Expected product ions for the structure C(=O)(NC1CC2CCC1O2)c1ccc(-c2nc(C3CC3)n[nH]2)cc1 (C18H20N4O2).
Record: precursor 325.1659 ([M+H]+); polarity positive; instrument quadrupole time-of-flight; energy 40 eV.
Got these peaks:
| m/z | rel. int. | ion |
|---|---|---|
| 84.082 | 56 | C5H10N+ |
| 98.097 | 13 | C6H12N+ |
| 100.077 | 50 | C5H10NO+ |
| 112.079 | 100 | C6H10NO+ |
| 126.091 | 37 |  |
| 144.054 | 7 |  |
| 185.097 | 7 |  |
| 210.113 | 6 |  |
| 212.075 | 8 |  |
| 212.084 | 14 | C12H10N3O+ |
CCS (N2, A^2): 187.0
